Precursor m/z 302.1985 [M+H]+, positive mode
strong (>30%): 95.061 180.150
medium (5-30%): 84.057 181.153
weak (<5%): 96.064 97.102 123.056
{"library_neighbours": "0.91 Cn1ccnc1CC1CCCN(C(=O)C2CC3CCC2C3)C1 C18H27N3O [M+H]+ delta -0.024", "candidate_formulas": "C13H24FN5O2 (-0.6 ppm), C14H28N3O2P (-2.3 ppm), C15H28ClN3O (-2.9 ppm), C16H23N5O (+3.2 ppm), C15H27NO5 (+7.6 ppm); 10 CHNOPSFCl formulas within 10 ppm", "formula": "C16H23N5O", "fragments": "180.150 C10H18N3+; 123.056 C6H7N2O+; 95.061 C5H7N2+; 84.057 C3H6N3+", "smiles": "Cc1cc(CC(=O)Nc2cc(C3CCCCCC3)[nH]n2)n[nH]1", "instrument": "Bruker timsTOF Pro 2", "collision_energy": "40 eV", "ccs": "181.8"}
